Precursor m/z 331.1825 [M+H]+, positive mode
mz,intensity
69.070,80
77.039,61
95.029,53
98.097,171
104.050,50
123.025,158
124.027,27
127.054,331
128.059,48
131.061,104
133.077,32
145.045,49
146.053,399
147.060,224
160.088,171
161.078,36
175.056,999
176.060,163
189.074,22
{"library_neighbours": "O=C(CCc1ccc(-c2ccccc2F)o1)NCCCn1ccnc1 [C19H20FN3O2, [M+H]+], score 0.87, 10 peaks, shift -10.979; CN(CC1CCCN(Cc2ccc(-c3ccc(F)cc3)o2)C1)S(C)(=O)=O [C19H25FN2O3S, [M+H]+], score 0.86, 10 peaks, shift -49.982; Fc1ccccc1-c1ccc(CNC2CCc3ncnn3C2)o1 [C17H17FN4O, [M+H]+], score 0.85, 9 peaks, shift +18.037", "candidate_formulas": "C12H23FN8S (+0.5 ppm), C20H27O2P (+1.1 ppm), C19H23FN2O2 (+2.6 ppm); 39 CHNOPSFCl formulas within 10 ppm", "formula": "C19H23FN2O2", "smiles": "CC1(NC(=O)CCc2ccc(-c3ccccc3F)o2)CCNCC1", "instrument": "Bruker timsTOF Pro 2", "collision_energy": "60 eV", "ccs": "175.0"}
